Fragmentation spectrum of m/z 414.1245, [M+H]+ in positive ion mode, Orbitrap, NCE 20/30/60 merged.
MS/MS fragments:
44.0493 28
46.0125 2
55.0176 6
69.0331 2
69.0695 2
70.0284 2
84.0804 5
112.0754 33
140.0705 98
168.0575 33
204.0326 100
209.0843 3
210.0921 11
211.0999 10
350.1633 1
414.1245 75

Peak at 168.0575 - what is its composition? C9H11ClN+
Molecular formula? C18H24ClN3O4S
rdbe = 8
Write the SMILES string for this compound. Cc1ccc(Cl)cc1N1CCN(S(=O)(=O)CCN2C(=O)CCCC2=O)CC1
